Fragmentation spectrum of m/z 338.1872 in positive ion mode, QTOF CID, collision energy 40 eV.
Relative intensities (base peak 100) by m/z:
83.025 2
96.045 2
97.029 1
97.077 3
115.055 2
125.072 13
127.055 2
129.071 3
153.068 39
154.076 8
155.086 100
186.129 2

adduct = [M+H]+
formula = C20H23N3O2
smiles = Cc1noc(CCCC(=O)N(C)CCc2cccc3ccccc23)n1
